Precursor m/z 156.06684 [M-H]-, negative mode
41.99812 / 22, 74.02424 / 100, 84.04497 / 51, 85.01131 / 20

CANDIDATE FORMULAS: C7H11NO3 (+1.4 ppm)
FORMULA: C7H11NO3
FRAGMENTS: 84.04497 C4H6NO-, 74.02424 C2H4NO2-, 41.99812 CNO-
SMILES: C(=O)(NCC(=O)O)C1CCC1
INSTRUMENT: Orbitrap ID-X
COLLISION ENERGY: 60% (normalized)
